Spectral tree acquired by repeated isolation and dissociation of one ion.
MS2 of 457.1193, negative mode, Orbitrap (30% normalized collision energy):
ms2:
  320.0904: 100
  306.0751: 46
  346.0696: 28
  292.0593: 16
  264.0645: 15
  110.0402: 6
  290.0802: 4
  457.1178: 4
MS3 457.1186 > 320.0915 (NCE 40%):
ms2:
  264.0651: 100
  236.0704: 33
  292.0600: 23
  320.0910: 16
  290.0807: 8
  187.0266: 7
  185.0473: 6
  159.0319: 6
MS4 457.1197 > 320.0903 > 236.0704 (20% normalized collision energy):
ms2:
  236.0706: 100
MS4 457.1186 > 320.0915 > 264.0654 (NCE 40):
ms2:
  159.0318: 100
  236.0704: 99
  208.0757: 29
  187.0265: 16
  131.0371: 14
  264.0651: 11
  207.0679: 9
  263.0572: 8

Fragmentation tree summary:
C26H18FN2O5- -(C7H4FNO)-> C19H14NO4- -(C3H4O)-> C16H10NO3-
ADDUCT: [M-H]-
FORMULA: C26H19FN2O5
SMILES: c1cc(F)ccc1NC(=O)Cn1cc(C(=O)c2ccccc2)c(=O)c2cc3c(cc21)OCCO3
